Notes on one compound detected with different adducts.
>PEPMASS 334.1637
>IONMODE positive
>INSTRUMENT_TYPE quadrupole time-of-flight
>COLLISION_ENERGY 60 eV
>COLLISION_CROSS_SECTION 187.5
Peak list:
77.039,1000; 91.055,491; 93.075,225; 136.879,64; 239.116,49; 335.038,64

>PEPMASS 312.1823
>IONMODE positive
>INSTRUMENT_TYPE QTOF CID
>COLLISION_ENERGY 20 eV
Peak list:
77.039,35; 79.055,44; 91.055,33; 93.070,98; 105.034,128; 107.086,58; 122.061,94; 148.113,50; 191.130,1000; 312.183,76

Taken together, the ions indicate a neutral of 311.1745 from 334.1637 as [M+Na]+; 311.1750 from 312.1823 as [M+H]+.
FORMULA: C17H21N5O
FRAGMENTS: from the [M+Na]+ precursor, 77.039 C6H5+
SMILES: C=C(C)Cn1nnc(C2(NC(=O)c3ccccc3)CCCC2)n1
